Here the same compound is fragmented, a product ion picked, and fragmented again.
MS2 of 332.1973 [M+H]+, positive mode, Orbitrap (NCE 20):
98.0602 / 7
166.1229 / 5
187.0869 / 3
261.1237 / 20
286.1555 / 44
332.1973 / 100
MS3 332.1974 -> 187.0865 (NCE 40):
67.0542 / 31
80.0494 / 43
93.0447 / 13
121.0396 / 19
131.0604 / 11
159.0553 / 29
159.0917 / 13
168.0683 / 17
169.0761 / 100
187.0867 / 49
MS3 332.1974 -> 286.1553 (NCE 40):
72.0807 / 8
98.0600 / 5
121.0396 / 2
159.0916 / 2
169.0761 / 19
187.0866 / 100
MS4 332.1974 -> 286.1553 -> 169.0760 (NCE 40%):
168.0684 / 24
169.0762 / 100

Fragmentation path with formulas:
C18H26N3O3+ -(C7H15NO2)-> C11H11N2O+
C18H26N3O3+ -(C2H6O)-> C16H20N3O2+ -(C5H11NO2)-> C11H9N2+
{"formula": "C18H25N3O3", "smiles": "CCOC(=O)c1cccnc1N1CCC(C(=O)N2CCCC2)CC1"}
